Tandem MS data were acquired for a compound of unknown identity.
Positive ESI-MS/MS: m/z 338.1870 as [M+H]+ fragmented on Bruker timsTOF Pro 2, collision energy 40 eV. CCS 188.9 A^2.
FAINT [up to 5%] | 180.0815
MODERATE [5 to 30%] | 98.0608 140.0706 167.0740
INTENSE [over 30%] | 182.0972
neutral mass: 337.1790
precursor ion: C20H24N3O2+
fragments: 182.0972 C13H12N+; 180.0815 C13H10N+; 167.0740 C12H9N+; 140.0706 C7H10NO2+; 98.0608 C5H8NO+
formula: C20H23N3O2
rdbe: 11
groups: amide, lactam, benzene ring, pyridine
smiles: CC(NC(=O)CCN1CCCC1=O)c1ccc(-c2cccnc2)cc1
